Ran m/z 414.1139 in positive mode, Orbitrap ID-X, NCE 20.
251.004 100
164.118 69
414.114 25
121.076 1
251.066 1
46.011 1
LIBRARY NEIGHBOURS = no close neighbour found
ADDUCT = [M+H]+
CANDIDATE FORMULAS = C18H13F6N5 (-2.2 ppm), C20H20ClN5OS (-2.6 ppm), C19H17FN5O3P (+3.2 ppm), C14H25Cl2F4N3S (-3.9 ppm), C19H18F3NO6 (-4.8 ppm); 98 CHNOPSFCl formulas within 5 ppm
FORMULA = C20H20ClN5OS
FRAGMENTS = 251.004 C11H8ClN2OS+; 164.118 C9H14N3+
RDBE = 13
GROUPS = amide, aniline nitrogen, benzene ring, pyridine, piperazine, thiazole, aryl chloride
SMILES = c1sc(Nc2cccc(Cl)c2)nc1CC(=O)N1CCN(c2ccccn2)CC1
